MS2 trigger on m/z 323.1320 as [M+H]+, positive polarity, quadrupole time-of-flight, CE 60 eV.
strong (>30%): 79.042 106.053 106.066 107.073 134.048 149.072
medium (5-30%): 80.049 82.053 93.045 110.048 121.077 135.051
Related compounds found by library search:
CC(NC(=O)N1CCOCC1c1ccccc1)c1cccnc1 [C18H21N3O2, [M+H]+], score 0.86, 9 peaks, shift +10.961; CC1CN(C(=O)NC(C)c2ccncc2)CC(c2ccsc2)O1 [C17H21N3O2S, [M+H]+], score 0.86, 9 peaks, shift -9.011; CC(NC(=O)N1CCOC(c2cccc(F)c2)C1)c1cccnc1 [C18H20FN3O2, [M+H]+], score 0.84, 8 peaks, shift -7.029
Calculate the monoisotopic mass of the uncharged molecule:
322.1241
Formulas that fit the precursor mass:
C15H16F2N4O2 (+1.8 ppm), C18H15FN4O (+5.4 ppm), C15H25ClFO2P (-5.4 ppm), C9H19ClN8O3 (-6.6 ppm); 50 CHNOPSFCl formulas within 10 ppm
Predicted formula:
C15H16F2N4O2
Elucidated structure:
CC(NC(=O)Nc1cccc(OCC(F)F)n1)c1ccncc1
